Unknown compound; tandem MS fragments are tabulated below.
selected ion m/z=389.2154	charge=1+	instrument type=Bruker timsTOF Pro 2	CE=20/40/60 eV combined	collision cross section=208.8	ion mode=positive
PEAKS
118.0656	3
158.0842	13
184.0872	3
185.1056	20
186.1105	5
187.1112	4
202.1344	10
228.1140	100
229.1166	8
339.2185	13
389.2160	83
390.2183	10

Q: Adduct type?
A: [M+H]+
Q: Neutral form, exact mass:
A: 388.2075
Q: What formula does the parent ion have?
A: C21H27F2N4O+
Q: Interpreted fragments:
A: 339.2185 C20H27N4O+; 228.1140 C13H14N3O+; 185.1056 C12H13N2+
Q: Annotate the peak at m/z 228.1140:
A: C13H14N3O+
Q: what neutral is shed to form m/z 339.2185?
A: CF2
Q: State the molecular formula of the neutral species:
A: C21H26F2N4O
Q: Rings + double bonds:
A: 10
Q: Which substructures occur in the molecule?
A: urea, benzene ring, imidazole
Q: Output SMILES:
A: C1CC2(CCC1NC(=O)NC(C)c1ccc(-n3ccnc3C)cc1)CC2(F)F
